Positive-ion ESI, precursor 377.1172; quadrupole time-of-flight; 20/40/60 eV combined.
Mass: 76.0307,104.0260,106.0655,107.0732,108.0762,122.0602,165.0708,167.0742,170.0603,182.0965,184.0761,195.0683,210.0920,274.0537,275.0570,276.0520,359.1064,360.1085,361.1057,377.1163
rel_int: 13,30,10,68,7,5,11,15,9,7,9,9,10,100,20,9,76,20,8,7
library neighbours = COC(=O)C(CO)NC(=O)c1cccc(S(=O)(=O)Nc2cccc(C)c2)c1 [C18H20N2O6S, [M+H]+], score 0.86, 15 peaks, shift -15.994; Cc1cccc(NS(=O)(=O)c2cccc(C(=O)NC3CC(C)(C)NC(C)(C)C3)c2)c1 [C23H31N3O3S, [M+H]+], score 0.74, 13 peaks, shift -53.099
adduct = [M+H]+
candidate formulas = C14H16F4N6S (+1.6 ppm), C18H20N2O5S (+1.7 ppm), C13H18ClF5N4O (+2.6 ppm), C14H21F5N2S2 (+8.8 ppm); 137 CHNOPSFCl formulas within 10 ppm
formula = C18H20N2O5S
groups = carboxylic acid, amide, aniline nitrogen, sulfonamide, benzene ring
smiles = Cc1cccc(NS(=O)(=O)c2cccc(C(=O)NCC(C)C(=O)O)c2)c1
name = 2-methyl-3-({3-[(3-methylphenyl)sulfamoyl]phenyl}formamido)propanoic acid
